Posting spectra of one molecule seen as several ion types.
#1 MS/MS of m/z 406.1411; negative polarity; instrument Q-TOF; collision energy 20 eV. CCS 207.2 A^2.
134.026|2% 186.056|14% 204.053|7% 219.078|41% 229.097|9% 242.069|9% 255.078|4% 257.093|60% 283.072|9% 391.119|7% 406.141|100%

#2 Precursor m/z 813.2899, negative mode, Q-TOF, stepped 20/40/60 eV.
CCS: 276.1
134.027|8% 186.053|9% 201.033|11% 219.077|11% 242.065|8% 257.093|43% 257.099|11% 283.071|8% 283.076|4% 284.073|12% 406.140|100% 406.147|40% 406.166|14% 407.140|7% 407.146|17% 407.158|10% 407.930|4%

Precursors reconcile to 407.1484 from 406.1411 as [M-H]-, 407.1486 from 813.2899 as [2M-H]-.
FORMULA: C22H21N3O5
FRAGMENTS: from the [2M-H]- precursor, 406.140 C22H20N3O5-; 283.071 C15H11N2O4-; 257.093 C14H13N2O3-; 219.077 C11H11N2O3-; 134.027 C7H4NO2-
SMILES: C=CCN1C(=O)c2ccc(C(=O)N(C)CC(=O)Nc3ccc(OC)cc3)cc2C1=O
